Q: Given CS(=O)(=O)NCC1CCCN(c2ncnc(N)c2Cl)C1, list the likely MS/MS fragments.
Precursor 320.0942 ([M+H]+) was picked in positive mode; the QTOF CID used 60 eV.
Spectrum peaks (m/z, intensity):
Dominant (30-100%) at m/z 129.0094	157.0282	177.1143 [C9H13N4+].
Intermediate (5-30%) at m/z 95.0485	100.9907	118.0174	133.0769	144.0205	144.0328	145.0283	147.0672 [C7H7N4+]	160.0877 [C9H10N3+]	171.0439	175.0986 [C9H11N4+]	183.0442 [C7H8ClN4+]	211.0754 [C9H12ClN4+].
Minor (0-5%) at m/z 117.0092	143.0251	149.0828 [C7H9N4+]	169.0286.
Collision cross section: 162.1
